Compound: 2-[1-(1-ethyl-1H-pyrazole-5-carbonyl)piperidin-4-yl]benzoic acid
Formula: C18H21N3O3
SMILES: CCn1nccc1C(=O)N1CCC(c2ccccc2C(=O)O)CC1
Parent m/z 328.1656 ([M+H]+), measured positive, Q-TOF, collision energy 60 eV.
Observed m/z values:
mass:91.0548 i:3 | mass:95.0249 i:100 | mass:115.0555 i:7 | mass:117.0705 i:10 | mass:127.0550 i:4 | mass:128.0629 i:22 | mass:141.0706 i:3 | mass:143.0866 i:16 | mass:153.0698 i:3 | mass:170.0985 i:4
Collision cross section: 182.0
